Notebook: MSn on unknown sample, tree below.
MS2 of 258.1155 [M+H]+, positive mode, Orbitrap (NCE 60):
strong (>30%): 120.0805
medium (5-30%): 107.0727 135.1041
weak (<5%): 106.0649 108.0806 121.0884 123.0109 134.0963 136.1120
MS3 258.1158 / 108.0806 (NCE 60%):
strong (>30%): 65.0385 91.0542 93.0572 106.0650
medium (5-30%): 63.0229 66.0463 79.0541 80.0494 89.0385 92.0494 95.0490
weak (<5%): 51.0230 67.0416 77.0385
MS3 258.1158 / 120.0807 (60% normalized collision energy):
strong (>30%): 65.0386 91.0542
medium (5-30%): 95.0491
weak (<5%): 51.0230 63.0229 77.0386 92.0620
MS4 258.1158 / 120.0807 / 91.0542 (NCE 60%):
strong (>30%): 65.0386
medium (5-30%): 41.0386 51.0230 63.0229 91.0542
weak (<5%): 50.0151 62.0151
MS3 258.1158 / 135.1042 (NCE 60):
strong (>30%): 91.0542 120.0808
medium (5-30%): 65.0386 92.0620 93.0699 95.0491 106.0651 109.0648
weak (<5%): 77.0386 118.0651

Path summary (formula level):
C12H20NO3S+, minus C5H10O3S gives C7H10N+
C12H20NO3S+, minus C4H10O3S gives C8H10N+, minus CH3N gives C7H7+
C12H20NO3S+, minus C3H7O3S gives C9H13N+
1. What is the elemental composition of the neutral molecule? C12H19NO3S
2. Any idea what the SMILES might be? CCN(CCCS(=O)(=O)O)c1cccc(C)c1
